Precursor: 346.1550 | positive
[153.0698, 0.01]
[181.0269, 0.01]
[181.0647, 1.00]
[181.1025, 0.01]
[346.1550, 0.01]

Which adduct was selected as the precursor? [M+H]+. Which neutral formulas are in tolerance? C21H19N3O2 (0.0 ppm), C10H24FN5O5S (-1.4 ppm), C13H29ClNO5P (+1.6 ppm), C14H19N9S (-2.0 ppm), C19H24NO3P (-4.8 ppm); 29 CHNOPSFCl formulas within 5 ppm. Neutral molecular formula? C21H19N3O2. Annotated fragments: 181.0647 C13H9O+. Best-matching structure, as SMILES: O=C(c1ccc(-c2ccccc2)cc1)N1CC(c2nc(C3CC3)no2)C1. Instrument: Orbitrap ID-X. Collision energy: NCE 30%.
